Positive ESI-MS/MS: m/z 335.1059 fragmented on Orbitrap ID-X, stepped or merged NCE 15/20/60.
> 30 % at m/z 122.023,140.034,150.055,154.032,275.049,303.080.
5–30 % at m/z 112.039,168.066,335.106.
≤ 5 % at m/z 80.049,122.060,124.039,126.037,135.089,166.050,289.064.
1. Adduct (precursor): [M+H]+
2. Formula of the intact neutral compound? C16H18N2O4S
3. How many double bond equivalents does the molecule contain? 9
4. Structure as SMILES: CCOc1ncccc1C(=O)Nc1sc(C)c(C)c1C(=O)OC
